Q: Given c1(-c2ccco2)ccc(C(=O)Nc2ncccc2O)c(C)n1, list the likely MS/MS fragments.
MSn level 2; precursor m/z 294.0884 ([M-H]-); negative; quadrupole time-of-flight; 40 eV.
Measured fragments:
+++ (over 30%): [135.0197 [C6H3N2O2-]]
++ (5 to 30%): [109.0412 [C5H5N2O-]; 183.0560 [C11H7N2O-]; 158.0607 [C10H8NO-]; 223.0872]
+ (up to 5%): [276.0788 [C16H10N3O2-]; 119.0252 [C6H3N2O-]; 130.0659 [C9H8N-]]
Collision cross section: 169.8
